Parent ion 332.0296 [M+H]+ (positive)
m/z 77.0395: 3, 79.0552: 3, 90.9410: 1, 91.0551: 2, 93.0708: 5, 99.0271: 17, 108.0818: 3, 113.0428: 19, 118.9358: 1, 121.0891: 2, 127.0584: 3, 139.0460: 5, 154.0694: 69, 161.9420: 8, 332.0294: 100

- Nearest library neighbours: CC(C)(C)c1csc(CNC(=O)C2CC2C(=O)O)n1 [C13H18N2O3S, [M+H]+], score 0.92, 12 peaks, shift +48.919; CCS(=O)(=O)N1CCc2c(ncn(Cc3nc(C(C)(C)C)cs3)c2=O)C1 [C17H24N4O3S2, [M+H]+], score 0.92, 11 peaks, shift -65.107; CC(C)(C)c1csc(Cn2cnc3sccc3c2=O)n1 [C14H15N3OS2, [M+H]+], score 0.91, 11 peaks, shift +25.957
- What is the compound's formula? C12H14ClN3O2S2
- Translate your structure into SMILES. CC(C)(C)c1csc(CNC(=O)c2snc(O)c2Cl)n1
- MS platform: Bruker timsTOF Pro 2
- Energy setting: stepped 20/40/60 eV
- CCS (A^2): 174.2
